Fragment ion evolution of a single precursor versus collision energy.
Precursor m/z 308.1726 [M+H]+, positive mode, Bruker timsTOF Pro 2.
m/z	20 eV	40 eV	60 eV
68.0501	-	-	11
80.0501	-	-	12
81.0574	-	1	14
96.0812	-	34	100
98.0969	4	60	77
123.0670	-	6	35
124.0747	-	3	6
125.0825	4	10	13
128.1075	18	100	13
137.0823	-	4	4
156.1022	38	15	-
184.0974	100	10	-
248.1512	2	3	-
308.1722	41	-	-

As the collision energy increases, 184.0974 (C9H14NO3+) gives way to 96.0812 (C6H10N+) as the dominant ion.
Determine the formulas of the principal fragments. 184.0974 C9H14NO3+; 156.1022 C8H14NO2+; 128.1075 C7H14NO+; 125.0825 C5H9N4+; 123.0670 C5H7N4+; 98.0969 C6H12N+; 96.0812 C6H10N+; 81.0574 C5H7N+. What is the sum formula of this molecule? C14H21N5O3. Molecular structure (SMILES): COC1CCCCN(CC(=O)N2CCn3cnnc3C2)C1=O.
